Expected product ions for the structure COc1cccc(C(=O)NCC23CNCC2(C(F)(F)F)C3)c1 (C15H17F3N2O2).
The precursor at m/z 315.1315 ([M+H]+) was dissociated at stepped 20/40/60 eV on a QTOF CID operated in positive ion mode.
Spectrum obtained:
77.040 19
92.027 13
94.066 3
107.050 29
135.045 100 C8H7O2+
144.063 4
152.071 5 C8H10NO2+
164.069 23 C7H9F3N+
297.122 5 C15H16F3N2O+
315.132 56 C15H18F3N2O2+
